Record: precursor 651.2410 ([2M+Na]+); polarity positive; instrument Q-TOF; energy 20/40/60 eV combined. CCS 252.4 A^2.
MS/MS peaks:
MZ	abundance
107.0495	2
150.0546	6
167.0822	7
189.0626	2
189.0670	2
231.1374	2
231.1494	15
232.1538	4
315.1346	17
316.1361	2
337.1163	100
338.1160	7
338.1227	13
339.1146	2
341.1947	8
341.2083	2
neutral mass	314.1267
precursor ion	C34H36N4NaO8+
fragments	337.1163 C17H18N2NaO4+; 167.0822 C8H11N2O2+; 150.0546 C8H8NO2+
formula	C17H18N2O4
rdbe	10
groups	carboxylic acid, amide, benzene ring, pyridine
smiles	CCOc1ncccc1C(=O)NC(CC(=O)O)c1ccccc1
